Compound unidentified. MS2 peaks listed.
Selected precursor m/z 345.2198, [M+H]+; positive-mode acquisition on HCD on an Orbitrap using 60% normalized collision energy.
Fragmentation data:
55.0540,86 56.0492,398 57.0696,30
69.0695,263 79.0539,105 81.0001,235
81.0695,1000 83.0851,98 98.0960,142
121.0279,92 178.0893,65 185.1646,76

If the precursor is [M+H]+, then M = 345.2198 - 1.0073 = 344.2125 Da.
12 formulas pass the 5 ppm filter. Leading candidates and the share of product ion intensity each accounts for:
C18H25FN6 +0.1 ppm, 84%
C20H28F4 -0.6 ppm, 61%
C17H32N2O3S -2.4 ppm, 96%
C15H26F2N6O -3.2 ppm, 87%
C17H29FN2O4 +4.0 ppm, 85%
On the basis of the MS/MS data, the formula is C17H32N2O3S (-2.4 ppm; 3 rings and double bonds).
Candidate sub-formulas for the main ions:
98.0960 C6H12N+, loss of C11H21NO3S
81.0695 C6H9+, loss of C11H24N2O3S
81.0001 CH5O2S+, loss of C16H28N2O
69.0695 C5H9+, loss of C12H24N2O3S
56.0492 C3H6N+, loss of C14H27NO3S
Cleaved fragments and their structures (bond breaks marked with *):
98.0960 *NC1CCCC(*)C1
81.0001 *S(C)(=O)=O
69.0695 *CCCC(*)C
Best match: CC1CCCCC1CCNC(=O)NC1CCCC(S(C)(=O)=O)C1 [C17H32N2O3S]
Some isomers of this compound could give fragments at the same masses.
